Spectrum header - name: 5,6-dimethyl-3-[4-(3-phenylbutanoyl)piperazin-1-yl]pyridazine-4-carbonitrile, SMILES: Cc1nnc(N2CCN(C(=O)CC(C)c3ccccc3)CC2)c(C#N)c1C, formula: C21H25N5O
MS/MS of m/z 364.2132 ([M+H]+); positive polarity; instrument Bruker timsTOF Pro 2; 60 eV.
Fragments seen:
strong (>30%): 105.070 [C8H9+] 175.098 [C9H11N4+]
medium (5-30%): 77.039 [C6H5+] 79.055 [C6H7+] 91.055 [C7H7+] 103.055 [C8H7+] 134.072 [C7H8N3+] 148.088 [C8H10N3+] 149.083 [C7H9N4+] 191.130 [C10H15N4+] 201.115 [C11H13N4+]
weak (<5%): 107.061 [C6H7N2+] 117.045 [C7H5N2+] 132.068 [C8H8N2+] 146.072 [C8H8N3+] 147.080 [C10H11O+] 161.083 [C8H9N4+] 173.082 [C9H9N4+] 189.114 [C10H13N4+] 218.140 [C11H16N5+]
Collision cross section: 181.9
